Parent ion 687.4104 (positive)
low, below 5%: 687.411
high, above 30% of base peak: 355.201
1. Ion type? [2M+Na]+
2. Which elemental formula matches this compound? C19H28N2O3
3. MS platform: Bruker timsTOF Pro 2
4. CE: 20 eV
5. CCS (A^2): 261.8
